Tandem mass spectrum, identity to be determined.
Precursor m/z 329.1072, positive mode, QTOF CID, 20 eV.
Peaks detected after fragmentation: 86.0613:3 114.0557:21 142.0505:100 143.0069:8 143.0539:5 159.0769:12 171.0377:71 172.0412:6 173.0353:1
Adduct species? [M+H]+. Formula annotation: C15H18ClFN2O3. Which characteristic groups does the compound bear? amide, lactam, benzene ring, morpholine, aryl fluoride, aryl chloride. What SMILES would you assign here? CC(C)(NC(=O)CN1CCOCC1=O)c1cccc(Cl)c1F. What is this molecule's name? N-[2-(3-chloro-2-fluorophenyl)propan-2-yl]-2-(3-oxomorpholin-4-yl)acetamide.
